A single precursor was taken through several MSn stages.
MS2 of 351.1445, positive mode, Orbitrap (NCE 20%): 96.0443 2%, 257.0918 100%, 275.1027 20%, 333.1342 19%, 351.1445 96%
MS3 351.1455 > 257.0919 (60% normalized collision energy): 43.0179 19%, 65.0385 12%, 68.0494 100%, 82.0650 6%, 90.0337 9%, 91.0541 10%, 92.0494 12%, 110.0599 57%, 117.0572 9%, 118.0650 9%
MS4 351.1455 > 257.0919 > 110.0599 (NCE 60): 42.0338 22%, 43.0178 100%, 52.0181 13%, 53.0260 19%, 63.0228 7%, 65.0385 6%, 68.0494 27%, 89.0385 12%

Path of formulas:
C19H19N4O3+ -(C5H6N2)-> C14H13N2O3+ -(C8H5NO2)-> C6H8NO+
Adduct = [M+H]+
Formula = C19H18N4O3
Smiles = Cc1noc(C)c1CC(=O)Nc1cccc(C(=O)Nc2ccccn2)c1
